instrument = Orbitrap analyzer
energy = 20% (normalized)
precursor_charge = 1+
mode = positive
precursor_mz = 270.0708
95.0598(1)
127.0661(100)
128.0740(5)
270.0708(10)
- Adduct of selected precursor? [M+H]+
- What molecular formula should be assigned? C11H12FN3O2S
- Double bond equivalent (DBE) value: 7
- Identify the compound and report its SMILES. O=S(=O)(Cc1cnn(CCF)c1)c1ccccn1
